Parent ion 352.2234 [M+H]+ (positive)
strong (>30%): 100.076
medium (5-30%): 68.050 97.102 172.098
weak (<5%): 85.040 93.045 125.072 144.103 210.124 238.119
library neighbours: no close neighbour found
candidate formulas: C18H29N3O4 (+0.9 ppm), C17H34ClNO4 (-4.3 ppm), C19H30FN3S (+4.8 ppm), C18H29F4NO (-6.8 ppm), C14H25N9O2 (+8.5 ppm); 26 CHNOPSFCl formulas within 10 ppm
formula: C18H29N3O4
fragments: 172.098 C8H14NO3+; 100.076 C5H10NO+; 68.050 C4H6N+
smiles: COC1CC(c2nnc(C)o2)N(C(=O)C(C)OC2CCCC(C)C2)C1
instrument: Bruker timsTOF Pro 2
collision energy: 40 eV
ccs: 186.4
